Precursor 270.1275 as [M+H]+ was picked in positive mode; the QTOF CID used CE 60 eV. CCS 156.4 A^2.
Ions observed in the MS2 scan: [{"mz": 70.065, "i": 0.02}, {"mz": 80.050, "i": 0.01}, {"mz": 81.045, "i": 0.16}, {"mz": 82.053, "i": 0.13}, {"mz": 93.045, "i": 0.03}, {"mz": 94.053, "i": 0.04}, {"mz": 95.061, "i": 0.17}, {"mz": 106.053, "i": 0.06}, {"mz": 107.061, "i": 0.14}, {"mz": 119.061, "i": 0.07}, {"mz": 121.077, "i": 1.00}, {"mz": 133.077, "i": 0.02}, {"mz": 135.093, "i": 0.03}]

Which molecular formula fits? C12H19N3O2S. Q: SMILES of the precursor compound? CN(CC1CCc2nccn2C1)S(=O)(=O)C1CC1.
